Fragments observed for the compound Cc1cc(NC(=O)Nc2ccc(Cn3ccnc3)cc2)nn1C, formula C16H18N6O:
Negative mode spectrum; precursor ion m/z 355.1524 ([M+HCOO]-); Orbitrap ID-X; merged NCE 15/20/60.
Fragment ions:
44.998 26
67.030 100
172.088 4
198.066 5
241.109 5
309.147 66
